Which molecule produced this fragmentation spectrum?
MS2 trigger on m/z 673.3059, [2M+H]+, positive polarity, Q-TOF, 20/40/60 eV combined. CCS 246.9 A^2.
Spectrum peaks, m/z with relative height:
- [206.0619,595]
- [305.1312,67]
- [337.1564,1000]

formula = C17H21FN2O4
smiles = COCC1CN(C(=O)c2cc(N3CCCC3=O)ccc2F)CCO1
name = 1-{4-fluoro-3-[2-(methoxymethyl)morpholine-4-carbonyl]phenyl}pyrrolidin-2-one
